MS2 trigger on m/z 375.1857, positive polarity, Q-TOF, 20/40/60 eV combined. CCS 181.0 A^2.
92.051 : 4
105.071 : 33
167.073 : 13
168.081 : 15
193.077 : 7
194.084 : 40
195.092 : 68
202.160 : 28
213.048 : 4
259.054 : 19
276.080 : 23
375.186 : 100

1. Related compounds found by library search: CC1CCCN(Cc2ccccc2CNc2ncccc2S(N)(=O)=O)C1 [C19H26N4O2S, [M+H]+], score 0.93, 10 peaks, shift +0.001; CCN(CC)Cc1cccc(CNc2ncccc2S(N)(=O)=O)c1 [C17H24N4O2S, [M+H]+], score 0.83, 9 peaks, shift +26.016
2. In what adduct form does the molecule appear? [M+H]+
3. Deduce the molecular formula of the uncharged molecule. C19H26N4O2S
4. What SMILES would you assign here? CC1CCCCN1Cc1ccccc1CNc1ncccc1S(N)(=O)=O
